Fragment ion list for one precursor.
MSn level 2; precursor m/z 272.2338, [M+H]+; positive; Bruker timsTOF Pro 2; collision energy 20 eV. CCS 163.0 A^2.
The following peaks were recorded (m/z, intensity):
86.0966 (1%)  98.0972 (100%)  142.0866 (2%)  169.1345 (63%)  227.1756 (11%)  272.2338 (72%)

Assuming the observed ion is [M+H]+, M is 272.2338 - 1.0073 = 271.2265 Da.
Unambiguously C14H29N3O2: the only formula within 10 ppm (+2.0 ppm, RDBE 2).
Identify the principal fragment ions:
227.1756 C12H23N2O2+, loss of dimethylamine or ethylamine (C2H7N)
169.1345 C9H17N2O+, loss of C5H13NO
98.0972 C6H12N+, loss of C8H18N2O2
Bond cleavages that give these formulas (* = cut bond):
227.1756 *C(=O)N1CCC(CN(CCO)C(C)C)CC1
169.1345 *CC1CCN(C(=O)NCC)CC1
Verdict: CCNC(=O)N1CCC(CN(CCO)C(C)C)CC1 (formula C14H29N3O2).
